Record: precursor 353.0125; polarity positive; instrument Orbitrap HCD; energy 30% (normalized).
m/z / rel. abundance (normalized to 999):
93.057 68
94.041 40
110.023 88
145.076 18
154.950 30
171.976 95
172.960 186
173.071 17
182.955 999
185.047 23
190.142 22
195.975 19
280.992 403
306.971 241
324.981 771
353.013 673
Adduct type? [M+H]+
Identify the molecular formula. C14H13BrN2O4
Predicted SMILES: CCOC(=O)c1nn(-c2cccc(Br)c2)c(=O)cc1OC
